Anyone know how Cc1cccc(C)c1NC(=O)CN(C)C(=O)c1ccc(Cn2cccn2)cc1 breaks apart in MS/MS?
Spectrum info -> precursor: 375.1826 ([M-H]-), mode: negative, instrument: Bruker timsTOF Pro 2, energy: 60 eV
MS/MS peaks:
67.0313,1.00 | 91.0548,0.03 | 115.0427,0.03 | 120.0820,0.12 | 146.0608,0.05 | 157.0768,0.14 | 158.0590,0.05
Collision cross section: 198.9
